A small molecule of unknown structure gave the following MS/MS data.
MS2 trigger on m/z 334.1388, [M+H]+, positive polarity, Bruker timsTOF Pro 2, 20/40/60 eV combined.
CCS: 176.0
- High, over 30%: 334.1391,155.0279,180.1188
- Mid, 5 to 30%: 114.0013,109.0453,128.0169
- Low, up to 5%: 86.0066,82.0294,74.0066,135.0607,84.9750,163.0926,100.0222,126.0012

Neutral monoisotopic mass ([M+H]+): 334.1388 - 1.0073 = 333.1315 Da
formula_candidates=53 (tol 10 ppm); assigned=C17H20FN3OS; error=+1.2 ppm; rdbe=9
Diagnostic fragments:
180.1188 C11H15FN+, loss of C6H6N2OS
155.0279 C6H7N2OS+, loss of C11H14FN
128.0169 C5H6NOS+, loss of C12H15FN2
109.0453 C7H6F+, loss of C10H15N3OS; fluorobenzyl
82.0294 C4H4NO+, loss of C13H17FN2S
Annotation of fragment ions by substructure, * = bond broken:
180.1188 *N1CCC(Cc2ccc(F)cc2)C1
155.0279 *C(=O)c1c(C)nsc1NC
128.0169 *C(=O)c1c(C)nsc1*
109.0453 *Cc1ccc(F)cc1
Pretty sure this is N(C)c1snc(C)c1C(=O)N1CCC(Cc2ccc(F)cc2)C1 - formula checks out as C17H20FN3OS.
